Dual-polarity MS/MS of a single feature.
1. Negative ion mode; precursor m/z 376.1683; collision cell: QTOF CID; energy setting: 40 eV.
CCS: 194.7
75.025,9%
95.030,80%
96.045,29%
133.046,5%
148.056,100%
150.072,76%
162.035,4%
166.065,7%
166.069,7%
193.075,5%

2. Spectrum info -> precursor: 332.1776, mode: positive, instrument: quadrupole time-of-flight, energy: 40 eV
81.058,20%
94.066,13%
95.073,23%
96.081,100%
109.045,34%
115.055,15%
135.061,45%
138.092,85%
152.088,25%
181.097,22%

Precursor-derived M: 331.1701 from 376.1683 as [M+HCOO]-; 331.1703 from 332.1776 as [M+H]+.
1. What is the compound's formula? C18H22FN3O2
2. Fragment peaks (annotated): from the [M+HCOO]- precursor, 166.069 C9H9FNO-; 150.072 C9H9FN-; 148.056 C9H7FN-; 96.045 C5H6NO-; 95.030 C6H4F-
3. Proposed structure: CCC(NC(=O)NC1CC1c1cccc(F)c1)c1c(C)noc1C
4. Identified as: 1-[1-(3,5-dimethyl-1,2-oxazol-4-yl)propyl]-3-[(1R,2S)-2-(3-fluorophenyl)cyclopropyl]urea
